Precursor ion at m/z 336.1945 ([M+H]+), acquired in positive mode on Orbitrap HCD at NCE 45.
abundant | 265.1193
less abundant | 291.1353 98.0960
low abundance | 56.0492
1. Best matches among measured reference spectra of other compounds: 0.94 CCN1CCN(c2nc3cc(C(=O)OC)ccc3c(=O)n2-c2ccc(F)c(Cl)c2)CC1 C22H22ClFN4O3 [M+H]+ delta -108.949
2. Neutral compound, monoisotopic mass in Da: 335.1858
3. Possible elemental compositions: C17H25F4NO (0.0 ppm), C14H29N3O4S (-2.0 ppm), C20H24F3N (+3.4 ppm), C18H21N7 (+4.1 ppm); 16 CHNOPSFCl formulas within 5 ppm
4. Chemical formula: C18H21N7
5. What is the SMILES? c1ccc(Nc2nc(N3CCN(CC)CC3)nc3nccnc23)cc1
